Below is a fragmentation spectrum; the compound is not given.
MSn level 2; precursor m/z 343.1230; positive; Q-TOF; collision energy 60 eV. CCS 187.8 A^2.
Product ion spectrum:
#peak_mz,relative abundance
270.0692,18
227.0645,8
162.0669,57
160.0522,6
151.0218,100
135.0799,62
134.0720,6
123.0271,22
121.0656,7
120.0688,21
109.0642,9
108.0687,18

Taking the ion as [M+H]+, the neutral mass is 343.1230 - 1.0073 = 342.1157 Da.
Accurate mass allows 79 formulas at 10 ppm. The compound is C17H18N4O2S (+2.0 ppm, 11 rings plus double bonds).
Identify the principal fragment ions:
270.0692 C14H12N3OS+, loss of C3H7NO
227.0645 C13H11N2S+, loss of C4H8N2O2
162.0669 C8H8N3O+, loss of C9H11NOS
151.0218 C8H7OS+, loss of C9H12N4O
123.0271 C7H7S+, loss of C10H12N4O2
120.0688 C7H8N2+, loss of C10H11N2O2S
108.0687 C6H8N2+, loss of C11H11N2O2S
Hence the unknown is CSc1ccccc1C(=O)Nc1ccc(N2CCNC(=O)C2)nc1, corresponding to C17H18N4O2S.
